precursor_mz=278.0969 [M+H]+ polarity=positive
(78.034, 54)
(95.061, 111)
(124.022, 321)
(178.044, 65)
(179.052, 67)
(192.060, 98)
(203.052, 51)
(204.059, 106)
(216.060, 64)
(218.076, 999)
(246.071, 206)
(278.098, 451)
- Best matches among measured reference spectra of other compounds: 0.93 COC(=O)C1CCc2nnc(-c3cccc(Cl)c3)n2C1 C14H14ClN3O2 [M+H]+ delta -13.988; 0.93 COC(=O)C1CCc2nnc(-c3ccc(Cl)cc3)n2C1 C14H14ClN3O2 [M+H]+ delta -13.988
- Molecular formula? C13H15N3O2S
- Losses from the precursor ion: CH4O (methanol) to 246.071
- Structural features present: ester; methoxy; thiophene
- Proposed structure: COC(=O)C1CCc2nnc(-c3ccc(C)s3)n2C1
- MS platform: Bruker timsTOF Pro 2
- Collision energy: 40 eV
